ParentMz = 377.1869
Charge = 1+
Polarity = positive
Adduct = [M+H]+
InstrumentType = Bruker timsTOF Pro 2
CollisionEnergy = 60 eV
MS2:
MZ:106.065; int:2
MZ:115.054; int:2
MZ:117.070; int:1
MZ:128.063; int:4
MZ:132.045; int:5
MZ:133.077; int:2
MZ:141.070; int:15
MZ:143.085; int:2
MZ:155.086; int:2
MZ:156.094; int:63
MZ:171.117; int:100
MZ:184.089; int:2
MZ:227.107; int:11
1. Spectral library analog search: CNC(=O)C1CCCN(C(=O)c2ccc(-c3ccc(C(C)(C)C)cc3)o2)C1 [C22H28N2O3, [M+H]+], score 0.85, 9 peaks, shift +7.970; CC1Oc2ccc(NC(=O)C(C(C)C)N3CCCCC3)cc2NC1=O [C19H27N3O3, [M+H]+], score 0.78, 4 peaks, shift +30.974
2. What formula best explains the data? C23H24N2O3
3. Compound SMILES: CC(C)(C)c1ccc(-c2ccc(C(=O)Nc3ccccc3CC(N)=O)o2)cc1
